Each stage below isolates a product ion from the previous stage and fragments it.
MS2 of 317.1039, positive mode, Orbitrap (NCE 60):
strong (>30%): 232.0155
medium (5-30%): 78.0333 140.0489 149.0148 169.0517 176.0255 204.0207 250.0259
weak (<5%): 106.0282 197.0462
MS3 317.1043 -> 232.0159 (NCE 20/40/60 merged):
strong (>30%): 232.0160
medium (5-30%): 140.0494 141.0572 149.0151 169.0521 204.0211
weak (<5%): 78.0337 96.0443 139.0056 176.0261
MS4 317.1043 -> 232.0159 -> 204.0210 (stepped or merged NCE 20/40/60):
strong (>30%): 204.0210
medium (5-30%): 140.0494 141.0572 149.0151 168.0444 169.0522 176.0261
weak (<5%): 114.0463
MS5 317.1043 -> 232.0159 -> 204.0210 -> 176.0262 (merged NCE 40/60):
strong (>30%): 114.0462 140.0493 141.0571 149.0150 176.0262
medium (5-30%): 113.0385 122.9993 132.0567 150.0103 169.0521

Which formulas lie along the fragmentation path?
C17H18ClN2O2+ -(C5H11N)-> C12H7ClNO2+ -(CO)-> C11H7ClNO+ -(CO)-> C10H7ClN+
In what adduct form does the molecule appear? [M+H]+. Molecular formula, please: C17H17ClN2O2. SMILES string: O=C(c1cccnc1Oc1ccccc1Cl)N1CCCCC1. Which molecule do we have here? 2-(2-chlorophenoxy)-3-(1-piperidinylcarbonyl)pyridine.
